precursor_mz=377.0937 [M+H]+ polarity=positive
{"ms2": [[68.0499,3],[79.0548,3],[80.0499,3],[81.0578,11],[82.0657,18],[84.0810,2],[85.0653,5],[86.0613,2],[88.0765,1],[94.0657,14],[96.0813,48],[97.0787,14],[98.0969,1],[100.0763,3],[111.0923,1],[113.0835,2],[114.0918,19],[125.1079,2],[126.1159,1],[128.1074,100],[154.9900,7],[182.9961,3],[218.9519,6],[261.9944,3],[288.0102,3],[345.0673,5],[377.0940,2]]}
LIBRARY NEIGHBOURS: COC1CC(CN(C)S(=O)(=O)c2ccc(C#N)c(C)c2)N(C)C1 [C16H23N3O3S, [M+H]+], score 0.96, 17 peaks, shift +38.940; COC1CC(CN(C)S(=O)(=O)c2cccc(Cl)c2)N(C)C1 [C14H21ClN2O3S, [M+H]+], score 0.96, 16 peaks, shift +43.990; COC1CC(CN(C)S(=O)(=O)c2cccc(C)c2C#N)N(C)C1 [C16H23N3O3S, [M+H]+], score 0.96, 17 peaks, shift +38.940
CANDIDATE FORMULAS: C15H21ClN2O5S (+1.2 ppm), C14H10F6N6 (-1.8 ppm), C24H12F4 (-2.9 ppm), C16H13F5N2O3 (+4.8 ppm), C20H16F3O2P (+6.4 ppm); 163 CHNOPSFCl formulas within 10 ppm
FORMULA: C15H21ClN2O5S
PRECURSOR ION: C15H22ClN2O5S+
FRAGMENTS: 128.1074 C7H14NO+; 114.0918 C6H12NO+; 96.0813 C6H10N+
SMILES: COC1CC(CN(C)S(=O)(=O)c2ccc(C(=O)O)c(Cl)c2)N(C)C1
INSTRUMENT: Bruker timsTOF Pro 2
COLLISION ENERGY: 40 eV
CCS: 183.8
